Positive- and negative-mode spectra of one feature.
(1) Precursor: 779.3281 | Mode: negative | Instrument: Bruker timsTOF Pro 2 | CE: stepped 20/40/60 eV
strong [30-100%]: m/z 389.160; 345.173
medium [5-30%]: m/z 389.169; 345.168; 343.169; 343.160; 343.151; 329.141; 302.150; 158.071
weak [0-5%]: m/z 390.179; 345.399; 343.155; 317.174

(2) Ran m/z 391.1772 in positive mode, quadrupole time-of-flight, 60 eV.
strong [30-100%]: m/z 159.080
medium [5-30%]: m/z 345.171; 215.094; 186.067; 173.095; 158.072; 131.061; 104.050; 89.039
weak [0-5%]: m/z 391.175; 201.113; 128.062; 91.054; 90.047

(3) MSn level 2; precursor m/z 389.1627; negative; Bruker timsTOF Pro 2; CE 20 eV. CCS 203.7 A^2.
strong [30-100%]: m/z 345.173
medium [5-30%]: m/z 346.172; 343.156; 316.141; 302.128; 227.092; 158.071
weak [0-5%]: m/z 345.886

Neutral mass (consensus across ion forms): 390.1677 from 779.3281 as [2M-H]-, 390.1699 from 391.1772 as [M+H]+, 390.1700 from 389.1627 as [M-H]-
Deduce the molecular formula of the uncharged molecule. C22H22N4O3. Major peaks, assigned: from the [M+H]+ precursor, 215.094 C11H11N4O+, 186.067 C10H8N3O+, 159.080 C11H11O+, 158.072 C9H8N3+, 89.039 C7H5+. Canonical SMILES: Cc1cc(-n2cncn2)ccc1C(=O)N1CCC(C(=O)O)(c2ccccc2)CC1. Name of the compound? 1-[2-methyl-4-(1H-1,2,4-triazol-1-yl)benzoyl]-4-phenylpiperidine-4-carboxylic acid.
